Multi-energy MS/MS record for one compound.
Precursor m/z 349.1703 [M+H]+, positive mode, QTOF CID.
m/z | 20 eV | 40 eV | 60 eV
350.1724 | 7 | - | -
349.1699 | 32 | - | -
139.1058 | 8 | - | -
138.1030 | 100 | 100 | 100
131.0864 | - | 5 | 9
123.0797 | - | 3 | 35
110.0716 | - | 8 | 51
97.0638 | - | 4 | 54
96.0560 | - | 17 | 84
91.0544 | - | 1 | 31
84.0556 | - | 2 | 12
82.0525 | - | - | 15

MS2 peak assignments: 138.1030 C7H12N3+; 96.0560 C4H6N3+; 91.0544 C7H7+; 84.0556 C3H6N3+
Best-fit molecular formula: C17H24N4O2S
Propose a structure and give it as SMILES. Cc1nnc(C(NS(=O)(=O)c2ccc3c(c2)CCCC3)C(C)C)[nH]1
